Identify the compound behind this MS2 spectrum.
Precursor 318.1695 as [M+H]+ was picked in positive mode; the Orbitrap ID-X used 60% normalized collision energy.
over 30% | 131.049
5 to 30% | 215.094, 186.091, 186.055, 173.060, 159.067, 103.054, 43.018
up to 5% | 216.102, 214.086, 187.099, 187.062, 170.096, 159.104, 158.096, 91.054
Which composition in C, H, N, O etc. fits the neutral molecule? C18H23NO4. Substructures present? lactam, ketone, benzene ring. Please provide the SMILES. CC(=O)C1=C(O)C(=O)N(CCCOC(C)C)C1c1ccccc1.
